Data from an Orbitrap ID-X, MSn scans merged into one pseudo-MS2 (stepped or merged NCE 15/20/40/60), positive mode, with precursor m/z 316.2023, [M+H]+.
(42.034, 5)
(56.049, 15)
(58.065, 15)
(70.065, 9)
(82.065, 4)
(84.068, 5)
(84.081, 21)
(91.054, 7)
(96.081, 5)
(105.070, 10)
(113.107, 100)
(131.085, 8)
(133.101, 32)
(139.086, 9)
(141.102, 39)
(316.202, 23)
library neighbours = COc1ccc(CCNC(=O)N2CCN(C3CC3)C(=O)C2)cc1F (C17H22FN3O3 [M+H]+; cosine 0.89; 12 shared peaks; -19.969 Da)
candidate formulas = C9H27FN7O2P (+0.7 ppm), C11H25N9S (-1.1 ppm), C18H25N3O2 (+1.1 ppm), C13H26ClN7 (+3.8 ppm), C16H30NO3P (-4.1 ppm); 12 CHNOPSFCl formulas within 5 ppm
formula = C18H25N3O2
fragments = 141.102 C7H13N2O+; 133.101 C10H13+; 113.107 C6H13N2+
smiles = C(=O)(NCCc1c(C)cccc1C)N1CCN(C2CC2)C(=O)C1
